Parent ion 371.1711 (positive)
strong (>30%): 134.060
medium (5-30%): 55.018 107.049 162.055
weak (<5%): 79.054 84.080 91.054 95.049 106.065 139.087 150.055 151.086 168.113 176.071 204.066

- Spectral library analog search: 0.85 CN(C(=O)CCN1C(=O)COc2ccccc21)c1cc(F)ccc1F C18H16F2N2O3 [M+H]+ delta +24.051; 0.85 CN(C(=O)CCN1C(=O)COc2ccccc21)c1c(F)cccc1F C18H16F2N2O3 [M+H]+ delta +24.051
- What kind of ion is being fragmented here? [M+H]+
- Possible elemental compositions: C11H23F5N4O4 (-0.3 ppm), C19H22N4O4 (-0.8 ppm), C18H25F2N2O2P (+4.5 ppm); 37 CHNOPSFCl formulas within 5 ppm
- Predicted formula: C19H22N4O4
- Which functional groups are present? amide, lactam, benzene ring, piperidine
- Which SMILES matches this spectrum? Cc1noc(C2CCCN(C(=O)CCN3C(=O)COc4ccccc43)C2)n1
- MS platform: Orbitrap ID-X
- CE: NCE 60
